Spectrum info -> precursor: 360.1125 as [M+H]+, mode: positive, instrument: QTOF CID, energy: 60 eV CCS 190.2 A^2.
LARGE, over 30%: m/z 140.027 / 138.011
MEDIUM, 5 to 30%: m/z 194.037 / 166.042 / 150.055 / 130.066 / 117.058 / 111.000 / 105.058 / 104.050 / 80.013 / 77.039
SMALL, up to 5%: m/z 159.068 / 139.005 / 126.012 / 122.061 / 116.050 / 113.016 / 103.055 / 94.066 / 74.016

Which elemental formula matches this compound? C18H18ClN3O3
Structure, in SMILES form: O=C(NC1CCN(c2ccc(Cl)cc2)C1=O)c1onc2c1CCCC2
